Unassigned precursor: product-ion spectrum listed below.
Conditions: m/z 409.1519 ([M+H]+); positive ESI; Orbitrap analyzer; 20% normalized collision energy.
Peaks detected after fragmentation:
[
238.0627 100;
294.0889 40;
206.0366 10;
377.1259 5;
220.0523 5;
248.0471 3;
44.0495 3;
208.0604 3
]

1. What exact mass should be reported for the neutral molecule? 408.1452
2. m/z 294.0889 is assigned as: C15H17ClNO3+
3. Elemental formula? C20H25ClN2O5
4. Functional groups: ester, methoxy, primary amine, benzene ring, aryl chloride
5. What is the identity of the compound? Levamlodipine
6. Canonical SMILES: CCOC(=O)C1=C(COCCN)NC(C)=C(C(=O)OC)C1c1ccccc1Cl
